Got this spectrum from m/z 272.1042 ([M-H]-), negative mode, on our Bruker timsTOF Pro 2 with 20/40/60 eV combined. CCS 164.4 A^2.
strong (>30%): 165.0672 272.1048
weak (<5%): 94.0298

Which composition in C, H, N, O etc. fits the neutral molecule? C14H15N3O3. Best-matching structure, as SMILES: C1CCc2noc(C(=O)NCc3ncccc3O)c2C1.
